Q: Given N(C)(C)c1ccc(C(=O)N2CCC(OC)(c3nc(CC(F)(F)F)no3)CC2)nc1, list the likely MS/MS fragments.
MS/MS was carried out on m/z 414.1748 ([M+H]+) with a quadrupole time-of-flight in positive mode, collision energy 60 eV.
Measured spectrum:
mz,intensity,formula
149.0713,85,C8H9N2O+
121.0765,999,C7H9N2+
119.0607,25,C7H7N2+
106.0529,176,
105.0450,25,C6H5N2+
104.0499,28,C7H6N+
95.0627,46,
94.0655,122,C6H8N+
93.0576,75,
92.0499,61,C6H6N+
81.0575,58,
80.0496,56,C5H6N+
79.0421,66,
CCS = 194.7
